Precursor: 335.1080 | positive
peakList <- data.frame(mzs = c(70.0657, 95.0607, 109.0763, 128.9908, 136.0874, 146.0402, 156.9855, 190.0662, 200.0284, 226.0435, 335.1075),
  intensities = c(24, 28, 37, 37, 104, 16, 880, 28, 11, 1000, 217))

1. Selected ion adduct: [M+H]+
2. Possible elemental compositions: C16H16ClFN4O (+3.2 ppm), C16H24ClFS2 (+4.6 ppm), C10H17F3N2O7 (+5.8 ppm), C8H17F3N6O3S (-8.3 ppm); 87 CHNOPSFCl formulas within 10 ppm
3. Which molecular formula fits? C16H16ClFN4O
4. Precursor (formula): C16H17ClFN4O+
5. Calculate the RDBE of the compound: 10
6. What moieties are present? amide, benzene ring, piperazine, pyrimidine, aryl fluoride, aryl chloride
7. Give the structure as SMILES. c1ccc(F)c(Cl)c1C(=O)N1CCN(c2ccnc(C)n2)CC1
8. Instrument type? Bruker timsTOF Pro 2
9. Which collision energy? 40 eV
